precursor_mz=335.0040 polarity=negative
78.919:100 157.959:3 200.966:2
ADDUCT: [M-H]-
NEUTRAL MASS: 336.0110
FORMULA: C14H13BrN2O3
FRAGMENTS: 157.959 C5H5BrN-; 78.919 Br-
SMILES: Cn1cc(Br)cc1C(=O)NCc1cccc(C(=O)O)c1
NAME: 3-{[(4-bromo-1-methyl-1H-pyrrol-2-yl)formamido]methyl}benzoic acid
INSTRUMENT: Bruker timsTOF Pro 2
COLLISION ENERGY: 60 eV
CCS: 177.8
